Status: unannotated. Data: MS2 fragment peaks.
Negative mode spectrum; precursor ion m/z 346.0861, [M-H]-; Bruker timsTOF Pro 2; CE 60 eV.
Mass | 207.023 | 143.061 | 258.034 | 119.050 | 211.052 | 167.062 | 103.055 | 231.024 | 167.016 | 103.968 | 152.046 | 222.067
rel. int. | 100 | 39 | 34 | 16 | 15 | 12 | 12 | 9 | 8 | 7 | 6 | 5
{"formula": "C16H17N3O4S", "smiles": "C=Cc1ccc(S(=O)(=O)Nc2nc3n(c2C(=O)OC)CCC3)cc1"}
